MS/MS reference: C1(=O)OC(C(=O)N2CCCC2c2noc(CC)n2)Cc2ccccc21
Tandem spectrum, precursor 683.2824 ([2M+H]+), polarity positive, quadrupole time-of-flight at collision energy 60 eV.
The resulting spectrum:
m/z 147.044 I 100; m/z 244.096 I 54; m/z 119.050 I 52; m/z 70.065 I 47; m/z 216.102 I 26; m/z 131.049 I 17; m/z 134.096 I 10; m/z 207.090 I 8
